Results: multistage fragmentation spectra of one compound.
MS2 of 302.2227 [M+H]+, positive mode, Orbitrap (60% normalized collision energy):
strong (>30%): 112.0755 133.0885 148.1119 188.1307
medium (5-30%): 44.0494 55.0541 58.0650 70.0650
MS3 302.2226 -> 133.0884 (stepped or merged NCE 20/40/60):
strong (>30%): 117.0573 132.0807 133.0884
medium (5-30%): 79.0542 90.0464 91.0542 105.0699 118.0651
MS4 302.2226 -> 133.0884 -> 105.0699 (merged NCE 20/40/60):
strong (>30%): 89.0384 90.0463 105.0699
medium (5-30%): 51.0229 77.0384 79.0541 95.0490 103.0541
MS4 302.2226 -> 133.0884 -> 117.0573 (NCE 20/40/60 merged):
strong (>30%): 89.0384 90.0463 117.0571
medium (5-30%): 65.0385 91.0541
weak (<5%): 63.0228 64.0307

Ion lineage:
C18H28N3O+ -(C9H17N2O)-> C9H11N+ -(CH2N)-> C8H9+
C18H28N3O+ -(C9H17N2O)-> C9H11N+ -(CH4)-> C8H7N+
- Suggest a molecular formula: C18H27N3O
- Name: 4-{[4-(2,3-dimethylphenyl)piperazin-1-yl]methyl}-1-methylpyrrolidin-2-one
- Propose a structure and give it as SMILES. Cc1cccc(N2CCN(CC3CC(=O)N(C)C3)CC2)c1C
